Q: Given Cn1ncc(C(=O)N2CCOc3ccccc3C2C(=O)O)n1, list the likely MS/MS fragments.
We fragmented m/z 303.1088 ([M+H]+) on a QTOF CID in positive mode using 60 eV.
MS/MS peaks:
110.035[1.00] <C4H4N3O+>;83.024[0.35];109.052[0.15] <C4H5N4+>
